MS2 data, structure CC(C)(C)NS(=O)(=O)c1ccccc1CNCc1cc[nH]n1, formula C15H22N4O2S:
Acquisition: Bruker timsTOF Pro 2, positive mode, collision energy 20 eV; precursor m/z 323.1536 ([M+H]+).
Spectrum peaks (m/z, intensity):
above 30% of base peak: 250.065 [C11H12N3O2S+] / 267.091 [C11H15N4O2S+] / 323.154 [C15H23N4O2S+]
5-30%: 81.045 [C4H5N2+] / 170.028 [C7H8NO2S+] / 187.054
CCS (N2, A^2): 176.3
